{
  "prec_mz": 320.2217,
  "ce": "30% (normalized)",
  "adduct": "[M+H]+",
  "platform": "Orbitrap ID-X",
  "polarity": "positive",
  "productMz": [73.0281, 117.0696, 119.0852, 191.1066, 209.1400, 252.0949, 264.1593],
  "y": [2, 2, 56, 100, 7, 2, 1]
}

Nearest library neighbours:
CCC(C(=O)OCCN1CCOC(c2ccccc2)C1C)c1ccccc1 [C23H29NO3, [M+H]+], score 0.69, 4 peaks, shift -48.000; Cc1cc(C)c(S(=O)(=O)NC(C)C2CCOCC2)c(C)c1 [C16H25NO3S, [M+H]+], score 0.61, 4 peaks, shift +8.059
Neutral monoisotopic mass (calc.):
319.2147
Which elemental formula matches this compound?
C19H29NO3
Fragment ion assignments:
209.1400 C12H19NO2+, 191.1066 C12H15O2+, 119.0852 C9H11+
IHD?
6
Which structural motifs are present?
secondary amine; benzene ring
Assigned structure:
Cc1cc(C2OCCO2)c(C)cc1CNC1CCOC(C)(C)C1
